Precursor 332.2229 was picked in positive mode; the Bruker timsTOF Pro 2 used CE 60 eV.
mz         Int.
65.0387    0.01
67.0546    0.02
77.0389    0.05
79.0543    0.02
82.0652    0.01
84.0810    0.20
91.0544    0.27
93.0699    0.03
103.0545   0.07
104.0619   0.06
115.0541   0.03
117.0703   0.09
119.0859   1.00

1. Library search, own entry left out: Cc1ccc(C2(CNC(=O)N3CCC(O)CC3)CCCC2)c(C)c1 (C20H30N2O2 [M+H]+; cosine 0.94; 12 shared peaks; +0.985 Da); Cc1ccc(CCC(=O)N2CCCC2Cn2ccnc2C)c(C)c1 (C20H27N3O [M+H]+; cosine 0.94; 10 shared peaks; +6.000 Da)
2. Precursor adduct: [M+H]+
3. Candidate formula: C20H29NO3
4. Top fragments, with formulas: 119.0859 C9H11+, 91.0544 C7H7+, 84.0810 C5H10N+
5. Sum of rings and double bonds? 7
6. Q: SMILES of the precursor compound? Cc1ccc(C)c(CC(=O)N2CCC(OC3CCOCC3)CC2)c1
